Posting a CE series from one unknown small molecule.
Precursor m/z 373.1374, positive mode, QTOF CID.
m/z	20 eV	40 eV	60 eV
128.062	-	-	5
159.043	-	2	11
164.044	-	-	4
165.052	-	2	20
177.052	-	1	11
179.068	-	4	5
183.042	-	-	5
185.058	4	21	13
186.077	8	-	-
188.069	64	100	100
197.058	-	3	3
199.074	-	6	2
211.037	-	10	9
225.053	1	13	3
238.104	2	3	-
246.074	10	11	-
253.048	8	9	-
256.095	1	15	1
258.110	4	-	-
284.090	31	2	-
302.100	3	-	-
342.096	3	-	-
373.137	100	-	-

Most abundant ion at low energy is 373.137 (C17H20F3N2O4+); at high energy it is 188.069 (C9H9F3N+).
Adduct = [M+H]+
Formula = C17H19F3N2O4
Smiles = FC(F)(F)c1ccc(C2C(C(=O)N(C)CC(=O)O)CCC(=O)N2C)cc1
Name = 2-(N-methyl-1-{1-methyl-6-oxo-2-[4-(trifluoromethyl)phenyl]piperidin-3-yl}formamido)acetic acid
